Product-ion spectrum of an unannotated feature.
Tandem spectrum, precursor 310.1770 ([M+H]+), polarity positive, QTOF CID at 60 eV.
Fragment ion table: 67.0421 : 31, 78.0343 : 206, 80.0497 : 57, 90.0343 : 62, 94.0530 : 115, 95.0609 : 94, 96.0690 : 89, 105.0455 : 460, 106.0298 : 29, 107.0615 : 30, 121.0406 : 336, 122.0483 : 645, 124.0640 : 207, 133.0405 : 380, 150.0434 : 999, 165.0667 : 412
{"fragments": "165.0667 C8H9N2O2+, 150.0434 C7H6N2O2+, 133.0405 C7H5N2O+, 122.0483 C6H6N2O+, 105.0455 C6H5N2+", "formula": "C15H23N3O4", "smiles": "CCOC1CC(O)(CNC(=O)Nc2ccc(OC)nc2C)C1", "name": "3-[(3-ethoxy-1-hydroxycyclobutyl)methyl]-1-(6-methoxy-2-methylpyridin-3-yl)urea"}
